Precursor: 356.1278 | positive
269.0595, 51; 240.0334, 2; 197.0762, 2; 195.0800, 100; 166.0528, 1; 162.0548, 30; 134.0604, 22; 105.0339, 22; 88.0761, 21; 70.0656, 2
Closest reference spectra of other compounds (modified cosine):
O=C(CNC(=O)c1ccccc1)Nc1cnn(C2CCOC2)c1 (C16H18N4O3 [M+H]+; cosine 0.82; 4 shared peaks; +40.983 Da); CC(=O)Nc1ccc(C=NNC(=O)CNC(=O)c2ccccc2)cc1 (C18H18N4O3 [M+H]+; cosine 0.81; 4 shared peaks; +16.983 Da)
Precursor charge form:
[M+H]+
Formula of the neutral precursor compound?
C15H21N3O5S
Compound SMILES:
c1cccc(C(=O)NCC(=O)NCCS(=O)(=O)N2CCOCC2)c1
Instrument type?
Bruker timsTOF Pro 2
Collision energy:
20 eV
Collision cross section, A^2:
185.9
